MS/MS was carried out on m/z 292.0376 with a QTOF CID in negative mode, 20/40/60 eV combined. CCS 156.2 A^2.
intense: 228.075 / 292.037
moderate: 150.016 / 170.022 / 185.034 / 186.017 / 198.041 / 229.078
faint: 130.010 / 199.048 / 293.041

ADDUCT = [M-H]-
FORMULA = C10H10F3N3O2S
SMILES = N#Cc1ccc(S(=O)(=O)NCCN)cc1C(F)(F)F
